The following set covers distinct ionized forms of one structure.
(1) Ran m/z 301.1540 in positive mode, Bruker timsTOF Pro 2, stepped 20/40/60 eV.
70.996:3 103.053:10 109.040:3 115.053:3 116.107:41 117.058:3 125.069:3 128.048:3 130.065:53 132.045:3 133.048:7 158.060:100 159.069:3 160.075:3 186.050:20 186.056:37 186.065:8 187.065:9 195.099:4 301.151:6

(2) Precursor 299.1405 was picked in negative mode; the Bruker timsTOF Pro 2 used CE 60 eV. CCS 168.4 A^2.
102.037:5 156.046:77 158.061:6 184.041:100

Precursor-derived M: 300.1467 from 301.1540 as [M+H]+; 300.1478 from 299.1405 as [M-H]-.
- Which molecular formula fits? C17H20N2O3
- MS2 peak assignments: from the [M+H]+ precursor, 187.065 C11H9NO2+, 186.056 C11H8NO2+, 158.060 C10H8NO+, 130.065 C9H8N+, 116.107 C6H14NO+
- Structural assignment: CN(CC1CC(O)C1)C(=O)Cc1cc2ccccc2[nH]c1=O
